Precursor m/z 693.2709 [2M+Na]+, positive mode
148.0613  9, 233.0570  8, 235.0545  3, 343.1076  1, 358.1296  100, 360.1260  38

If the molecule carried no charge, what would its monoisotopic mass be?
335.1401
Neutral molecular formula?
C17H22ClN3O2
Which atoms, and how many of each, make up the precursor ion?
C34H44Cl2N6NaO4+
Which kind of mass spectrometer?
Bruker timsTOF Pro 2
Energy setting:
stepped 20/40/60 eV
CCS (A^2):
270.6
